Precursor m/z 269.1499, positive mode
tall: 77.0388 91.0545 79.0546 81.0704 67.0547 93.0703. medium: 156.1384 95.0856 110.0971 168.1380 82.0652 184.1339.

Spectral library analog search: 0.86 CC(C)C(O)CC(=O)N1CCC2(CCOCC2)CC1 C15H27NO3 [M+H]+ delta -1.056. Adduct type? [M+H]+. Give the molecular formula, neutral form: C13H20N2O4. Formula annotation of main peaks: 91.0545 C7H7+; 81.0704 C6H9+; 79.0546 C6H7+; 77.0388 C6H5+; 67.0547 C5H7+. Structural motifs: amide; carbamate; piperidine. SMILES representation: O=C1NC(C(=O)N2CCC3(CCOCC3)CC2)CO1. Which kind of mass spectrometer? Bruker timsTOF Pro 2. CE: 60 eV. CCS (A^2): 164.1.
